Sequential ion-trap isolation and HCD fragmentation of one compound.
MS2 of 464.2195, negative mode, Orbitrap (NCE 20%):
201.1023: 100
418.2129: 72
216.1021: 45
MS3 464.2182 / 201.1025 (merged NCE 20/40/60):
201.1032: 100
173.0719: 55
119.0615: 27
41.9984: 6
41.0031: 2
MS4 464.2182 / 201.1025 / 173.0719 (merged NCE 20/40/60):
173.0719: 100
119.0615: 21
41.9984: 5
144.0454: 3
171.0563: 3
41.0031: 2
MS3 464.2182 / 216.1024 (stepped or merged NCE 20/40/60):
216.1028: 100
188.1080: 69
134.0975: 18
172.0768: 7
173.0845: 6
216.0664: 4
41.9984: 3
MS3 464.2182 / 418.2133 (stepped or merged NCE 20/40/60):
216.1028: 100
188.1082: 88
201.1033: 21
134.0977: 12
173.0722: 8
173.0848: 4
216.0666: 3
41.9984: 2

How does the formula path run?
C26H30N3O5-, minus C14H17NO4 gives C12H13N2O-, minus C2H4 gives C10H9N2O-
C26H30N3O5-, minus C13H16N2O3 gives C13H14NO2-
C26H30N3O5-, minus CH2O2 gives C25H28N3O3-
Question: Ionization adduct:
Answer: [M+HCOO]-
Question: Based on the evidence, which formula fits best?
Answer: C25H29N3O3
Question: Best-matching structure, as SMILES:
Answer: C1(=O)CC(C(=O)Nc2ccc(C(C)C)cc2)CN1c1cccc(NC(=O)C2CCC2)c1
Question: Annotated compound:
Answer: 1-(3-CYCLOBUTANEAMIDOPHENYL)-5-OXO-N-[4-(PROPAN-2-YL)PHENYL]PYRROLIDINE-3-CARBOXAMIDE
